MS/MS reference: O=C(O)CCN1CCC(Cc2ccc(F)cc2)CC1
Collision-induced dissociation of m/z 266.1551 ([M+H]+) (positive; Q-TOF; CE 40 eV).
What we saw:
- SMALL PEAKS (0-5%): 82.067	97.089	135.061	149.077
- MID-SIZE PEAKS (5-30%): 70.066	96.082	163.093
- BIG PEAKS (30-100%): 109.045	206.135
Collision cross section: 165.1
